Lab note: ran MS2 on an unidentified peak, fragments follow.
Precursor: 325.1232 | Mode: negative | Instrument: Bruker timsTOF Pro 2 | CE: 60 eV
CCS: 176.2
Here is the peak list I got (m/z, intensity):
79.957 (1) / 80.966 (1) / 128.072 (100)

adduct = [M-H]-
formula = C15H22N2O4S
smiles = Cc1cc(C)cc(CNS(=O)(=O)N2CCC(C(=O)O)CC2)c1
